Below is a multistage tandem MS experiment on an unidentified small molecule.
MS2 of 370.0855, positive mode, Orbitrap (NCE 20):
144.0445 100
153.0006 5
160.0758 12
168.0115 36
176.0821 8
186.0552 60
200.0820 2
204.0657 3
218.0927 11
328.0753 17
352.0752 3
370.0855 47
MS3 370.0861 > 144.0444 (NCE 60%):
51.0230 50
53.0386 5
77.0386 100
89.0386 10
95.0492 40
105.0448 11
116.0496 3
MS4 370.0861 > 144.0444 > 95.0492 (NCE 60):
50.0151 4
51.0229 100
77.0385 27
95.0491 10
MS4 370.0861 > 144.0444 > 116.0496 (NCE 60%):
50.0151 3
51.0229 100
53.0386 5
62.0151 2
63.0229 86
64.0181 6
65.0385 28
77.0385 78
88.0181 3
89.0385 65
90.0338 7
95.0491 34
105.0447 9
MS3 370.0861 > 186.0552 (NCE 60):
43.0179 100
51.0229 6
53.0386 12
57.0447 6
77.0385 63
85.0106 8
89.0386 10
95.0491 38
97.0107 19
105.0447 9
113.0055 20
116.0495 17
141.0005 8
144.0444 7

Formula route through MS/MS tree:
C18H16N3O4S+ -(C9H10N2O3S)-> C9H6NO+ -(CO)-> C8H6N+
C18H16N3O4S+ -(C7H8N2O2S)-> C11H8NO2+
adduct	[M+H]+
formula	C18H15N3O4S
smiles	CC(=NNC(=O)c1c(-c2ccccc2)noc1C)c1ccc(C(=O)O)s1
name	5-{N-[(5-methyl-3-phenyl-4-isoxazolyl)carbonyl]ethanehydrazonoyl}-2-thiophenecarboxylic acid
